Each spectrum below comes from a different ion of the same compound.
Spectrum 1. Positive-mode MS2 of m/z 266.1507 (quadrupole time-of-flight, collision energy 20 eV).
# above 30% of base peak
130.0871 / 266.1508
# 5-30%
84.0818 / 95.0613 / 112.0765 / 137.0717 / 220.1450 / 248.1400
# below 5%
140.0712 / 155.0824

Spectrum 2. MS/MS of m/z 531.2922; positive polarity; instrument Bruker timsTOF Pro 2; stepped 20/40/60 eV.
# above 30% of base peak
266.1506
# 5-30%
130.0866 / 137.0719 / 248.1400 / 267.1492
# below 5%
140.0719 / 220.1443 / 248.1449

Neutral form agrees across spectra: 265.1434 from 266.1507 as [M+H]+; 265.1425 from 531.2922 as [2M+H]+.
Assigned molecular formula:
C13H19N3O3
Assign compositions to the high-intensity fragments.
from the [2M+H]+ precursor, 266.1506 C13H20N3O3+, 248.1400 C13H18N3O2+, 140.0719 C7H10NO2+, 137.0719 C7H9N2O+, 130.0866 C6H12NO2+
Output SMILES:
Cn1cc(CCC(=O)N2CCCC(C(=O)O)C2)cn1
